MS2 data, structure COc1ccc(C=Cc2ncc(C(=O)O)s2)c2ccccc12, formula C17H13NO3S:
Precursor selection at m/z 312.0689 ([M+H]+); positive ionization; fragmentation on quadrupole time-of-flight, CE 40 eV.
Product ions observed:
312.0693;78,
296.0379;1000,
282.0252;158,
280.0428;265,
268.0432;250,
256.0421;88,
252.0472;155,
251.0399;278,
236.0531;86,
224.0516;53,
223.0461;85,
220.0753;76,
202.0325;251,
183.0808;236,
174.0374;151,
168.0571;246
